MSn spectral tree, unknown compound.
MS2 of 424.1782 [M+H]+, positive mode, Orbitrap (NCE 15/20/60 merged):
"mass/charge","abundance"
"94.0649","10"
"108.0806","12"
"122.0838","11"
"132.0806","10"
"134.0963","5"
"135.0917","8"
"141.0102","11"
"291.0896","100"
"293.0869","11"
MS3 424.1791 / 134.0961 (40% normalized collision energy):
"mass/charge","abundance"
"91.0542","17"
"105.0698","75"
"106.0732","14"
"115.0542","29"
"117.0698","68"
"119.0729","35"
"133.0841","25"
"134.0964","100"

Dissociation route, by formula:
C24H27ClN3O2+, minus C15H15ClN2O2 gives C9H12N+
1. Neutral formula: C24H26ClN3O2
2. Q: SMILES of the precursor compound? Cn1cccc1C(CNC(=O)COc1ccc(Cl)cc1)N1CCc2ccccc2C1
